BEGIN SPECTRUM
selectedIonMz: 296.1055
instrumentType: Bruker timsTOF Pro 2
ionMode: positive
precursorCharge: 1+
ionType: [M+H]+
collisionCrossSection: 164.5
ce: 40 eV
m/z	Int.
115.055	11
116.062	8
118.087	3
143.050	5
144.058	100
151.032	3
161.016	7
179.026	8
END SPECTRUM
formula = C15H18ClNO3
name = 3-{1-[2-(2-chlorophenyl)cyclopropyl]-N-ethylformamido}propanoic acid
smiles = CCN(CCC(=O)O)C(=O)C1CC1c1ccccc1Cl
